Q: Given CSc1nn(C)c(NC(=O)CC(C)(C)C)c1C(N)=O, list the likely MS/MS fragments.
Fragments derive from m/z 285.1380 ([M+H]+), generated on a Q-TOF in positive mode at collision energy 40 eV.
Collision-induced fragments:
99.0802, 36
107.0239, 47
122.0339, 56
155.0108, 53
155.0154, 180
170.0387, 999
194.0378, 614
212.0483, 428
